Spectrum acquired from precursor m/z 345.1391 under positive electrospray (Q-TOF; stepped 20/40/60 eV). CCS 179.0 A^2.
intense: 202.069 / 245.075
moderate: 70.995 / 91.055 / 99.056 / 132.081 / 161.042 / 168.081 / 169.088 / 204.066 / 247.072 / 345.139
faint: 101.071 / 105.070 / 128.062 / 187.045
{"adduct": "[M+H]+", "neutral_mass": "344.1307", "precursor_ion": "C17H21N4O2S+", "fragments": "245.075 C13H13N2OS+; 202.069 C12H12NS+; 187.045 C11H9NS+; 101.071 C4H9N2O+; 99.056 C4H7N2O+; 91.055 C7H7+", "diagnostic_ions": "91.055 = benzyl/tropylium", "formula": "C17H20N4O2S", "rdbe": "10", "groups": "lactam, urea, benzene ring, piperazine, thiazole", "smiles": "O=C1CN(C(=O)NCc2csc(CCc3ccccc3)n2)CCN1"}
